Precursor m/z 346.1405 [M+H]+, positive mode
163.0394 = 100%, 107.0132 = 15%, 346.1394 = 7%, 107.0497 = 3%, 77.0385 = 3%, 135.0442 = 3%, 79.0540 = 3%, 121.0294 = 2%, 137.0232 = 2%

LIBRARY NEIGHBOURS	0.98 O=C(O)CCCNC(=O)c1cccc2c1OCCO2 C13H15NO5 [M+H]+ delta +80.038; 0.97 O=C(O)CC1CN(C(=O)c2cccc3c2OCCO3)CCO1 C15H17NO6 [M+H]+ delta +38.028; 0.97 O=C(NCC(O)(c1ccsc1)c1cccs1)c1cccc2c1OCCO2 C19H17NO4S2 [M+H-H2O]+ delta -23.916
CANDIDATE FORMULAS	C14H20FN3O6 (-1.1 ppm), C17H19N3O5 (+2.2 ppm), C12H20ClF4N5 (-3.2 ppm), C12H25F2N3O2S2 (-7.0 ppm), C11H24ClN3O7 (+8.5 ppm); 65 CHNOPSFCl formulas within 10 ppm
FORMULA	C17H19N3O5
GROUPS	amide, benzene ring, morpholine
SMILES	Cc1nnc(C2CN(C(=O)c3cccc4c3OCCO4)CC(C)O2)o1
NAME	(2R,6R)-4-(2,3-dihydro-1,4-benzodioxine-5-carbonyl)-2-methyl-6-(5-methyl-1,3,4-oxadiazol-2-yl)morpholine
INSTRUMENT	Bruker timsTOF Pro 2
COLLISION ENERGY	20/40/60 eV combined
CCS	175.6
